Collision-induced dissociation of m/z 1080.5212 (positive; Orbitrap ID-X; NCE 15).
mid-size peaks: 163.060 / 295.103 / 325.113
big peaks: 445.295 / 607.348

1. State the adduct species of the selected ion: [M+NH4]+
2. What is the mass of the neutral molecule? 1062.4883
3. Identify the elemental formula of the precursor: C50H82NO24+
4. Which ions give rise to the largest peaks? 607.348 C33H51O10+; 445.295 C27H41O5+; 325.113 C12H21O10+; 163.060 C6H11O5+
5. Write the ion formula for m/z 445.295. C27H41O5+
6. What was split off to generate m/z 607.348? C17H31NO14
7. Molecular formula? C50H78O24
8. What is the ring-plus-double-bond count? 12
9. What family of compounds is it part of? Lipids and lipid-like molecules > Steroids and steroid derivatives > Steroidal glycosides
10. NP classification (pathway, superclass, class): Terpenoids > Steroids
11. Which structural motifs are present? ketone; alcohol; glycoside; steroid-type tetracycle
12. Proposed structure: CC1CCC2(OC1)OC1CC3C4CCC5CC(OC6OC(CO)C(OC7OC(CO)C(O)C(OC8OCC(O)C(O)C8O)C7OC7OC(CO)C(O)C(O)C7O)C(O)C6O)C(O)CC5(C)C4=CC(=O)C3(C)C1C2C
13. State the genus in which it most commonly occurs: Hosta
